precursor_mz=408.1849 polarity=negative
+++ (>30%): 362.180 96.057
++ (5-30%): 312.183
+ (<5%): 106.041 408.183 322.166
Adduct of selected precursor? [M+HCOO]-. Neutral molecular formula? C18H23F2N5O. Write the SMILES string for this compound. C(F)(F)n1ccnc1CNC(=O)NC1CCCN(Cc2ccccc2)C1. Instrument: Bruker timsTOF Pro 2. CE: 20/40/60 eV combined. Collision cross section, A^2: 199.3.
